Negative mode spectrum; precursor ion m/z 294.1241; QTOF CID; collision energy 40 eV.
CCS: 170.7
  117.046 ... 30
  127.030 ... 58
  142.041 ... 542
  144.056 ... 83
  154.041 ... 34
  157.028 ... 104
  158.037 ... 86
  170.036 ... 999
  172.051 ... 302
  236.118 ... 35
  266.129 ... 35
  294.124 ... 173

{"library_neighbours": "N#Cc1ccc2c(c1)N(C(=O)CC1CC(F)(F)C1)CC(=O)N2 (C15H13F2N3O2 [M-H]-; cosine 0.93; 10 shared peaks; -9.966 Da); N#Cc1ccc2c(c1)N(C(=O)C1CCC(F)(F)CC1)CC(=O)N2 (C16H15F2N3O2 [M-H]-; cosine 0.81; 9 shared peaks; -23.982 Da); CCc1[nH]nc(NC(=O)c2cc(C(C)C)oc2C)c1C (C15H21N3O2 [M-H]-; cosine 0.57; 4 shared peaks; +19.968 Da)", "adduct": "[M-H]-", "formula": "C17H17N3O2", "fragments": "172.051 C9H6N3O-; 170.036 C9H4N3O-; 142.041 C8H4N3-", "groups": "amide, lactam, nitrile, benzene ring", "smiles": "C1C(=O)Nc2ccc(C#N)cc2N1C(=O)CC1CCC2CC12"}
